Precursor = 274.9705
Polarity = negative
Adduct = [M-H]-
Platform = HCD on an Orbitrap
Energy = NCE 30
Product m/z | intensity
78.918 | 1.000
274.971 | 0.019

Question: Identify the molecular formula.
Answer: C13H9BrO2
Question: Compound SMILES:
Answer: O=C(O)c1ccc(-c2cccc(Br)c2)cc1
